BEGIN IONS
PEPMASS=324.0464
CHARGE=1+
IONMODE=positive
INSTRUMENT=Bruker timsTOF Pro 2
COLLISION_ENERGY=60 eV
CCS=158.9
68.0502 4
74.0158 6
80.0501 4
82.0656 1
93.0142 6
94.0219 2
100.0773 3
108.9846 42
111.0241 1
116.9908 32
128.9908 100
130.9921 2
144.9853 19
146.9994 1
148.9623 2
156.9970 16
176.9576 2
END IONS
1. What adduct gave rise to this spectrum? [M+H]+
2. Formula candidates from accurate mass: C12H15ClFNO4S (-1.0 ppm), C13H13N3O3S2 (-2.2 ppm), C7H12F3N3O6S (-2.4 ppm), C21H6FNO2 (+2.7 ppm), C9H13N3O8S (-9.9 ppm); 88 CHNOPSFCl formulas within 10 ppm
3. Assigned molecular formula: C12H15ClFNO4S
4. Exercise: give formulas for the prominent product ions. 128.9908 C6H3ClF+, 100.0773 C5H10NO+, 93.0142 C6H2F+, 68.0502 C4H6N+
5. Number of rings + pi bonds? 5
6. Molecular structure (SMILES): COC1CC(CO)N(S(=O)(=O)c2ccc(F)cc2Cl)C1
